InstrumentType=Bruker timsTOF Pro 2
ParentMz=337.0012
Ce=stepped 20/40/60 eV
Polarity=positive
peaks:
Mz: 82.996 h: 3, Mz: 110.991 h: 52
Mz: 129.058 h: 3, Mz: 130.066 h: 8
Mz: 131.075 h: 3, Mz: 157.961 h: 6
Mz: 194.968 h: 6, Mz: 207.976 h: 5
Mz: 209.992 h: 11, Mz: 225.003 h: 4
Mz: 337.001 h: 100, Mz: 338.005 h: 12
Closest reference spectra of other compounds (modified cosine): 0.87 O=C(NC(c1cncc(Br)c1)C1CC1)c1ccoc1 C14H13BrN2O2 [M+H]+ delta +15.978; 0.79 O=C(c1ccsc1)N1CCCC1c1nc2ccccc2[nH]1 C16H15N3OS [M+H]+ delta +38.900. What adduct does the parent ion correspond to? [M+H]+. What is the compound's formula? C14H13BrN2OS. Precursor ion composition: C14H14BrN2OS+. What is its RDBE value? 9. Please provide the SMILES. O=C(NC(c1cncc(Br)c1)C1CC1)c1ccsc1.
